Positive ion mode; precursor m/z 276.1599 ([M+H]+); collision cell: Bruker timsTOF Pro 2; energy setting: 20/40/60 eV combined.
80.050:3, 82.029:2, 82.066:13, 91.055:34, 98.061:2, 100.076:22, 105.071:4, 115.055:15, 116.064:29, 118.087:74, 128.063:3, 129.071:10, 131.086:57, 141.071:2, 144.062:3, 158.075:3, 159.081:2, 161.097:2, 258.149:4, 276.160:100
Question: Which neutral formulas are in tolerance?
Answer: C16H21NO3 (+1.7 ppm), C14H23F2NS (+2.5 ppm), C11H22ClN5O (+4.9 ppm), C14H18FN5 (-7.3 ppm); 9 CHNOPSFCl formulas within 10 ppm
Question: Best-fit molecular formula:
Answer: C16H21NO3
Question: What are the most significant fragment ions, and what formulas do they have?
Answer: 131.086 C10H11+; 129.071 C10H9+; 118.087 C5H12NO2+; 116.064 C9H8+; 115.055 C9H7+; 100.076 C5H10NO+; 91.055 C7H7+; 82.066 C5H8N+
Question: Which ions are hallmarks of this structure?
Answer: 91.055 = benzyl/tropylium
Question: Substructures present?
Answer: amide; alcohol; benzene ring; pyrrolidine
Question: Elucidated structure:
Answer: C1(O)CC(CO)N(C(=O)CC=Cc2ccc(C)cc2)C1
